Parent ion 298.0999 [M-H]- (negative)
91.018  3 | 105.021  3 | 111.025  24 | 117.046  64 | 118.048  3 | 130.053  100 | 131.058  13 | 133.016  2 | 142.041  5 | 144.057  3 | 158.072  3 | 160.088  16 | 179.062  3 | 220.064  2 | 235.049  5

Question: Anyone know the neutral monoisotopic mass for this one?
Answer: 299.1070
Question: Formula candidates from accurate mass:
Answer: C16H14FN3O2 (+0.6 ppm), C9H22N3O4PS (+1.0 ppm), C15H19ClFNO2 (-5.5 ppm), C8H19ClFN7S (-7.8 ppm); 33 CHNOPSFCl formulas within 10 ppm
Question: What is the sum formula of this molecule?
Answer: C16H14FN3O2
Question: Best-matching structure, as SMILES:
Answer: CN(Cc1nc2ccccc2[nH]1)C(=O)c1ccc(O)cc1F
Question: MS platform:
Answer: Bruker timsTOF Pro 2
Question: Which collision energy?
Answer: 60 eV
Question: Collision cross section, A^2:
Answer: 173.5
